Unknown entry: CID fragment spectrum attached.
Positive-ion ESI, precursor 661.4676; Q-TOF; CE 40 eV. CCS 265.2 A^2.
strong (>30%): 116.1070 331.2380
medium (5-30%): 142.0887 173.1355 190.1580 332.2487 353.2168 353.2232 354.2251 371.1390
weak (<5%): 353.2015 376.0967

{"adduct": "[2M+H]+", "neutral_mass": "330.2307", "formula": "C20H30N2O2", "rdbe": "7", "groups": "urea; benzene ring", "smiles": "C1CCC(c2ccccc2)(C(C)NC(=O)NCCC2CCOC2)C1"}
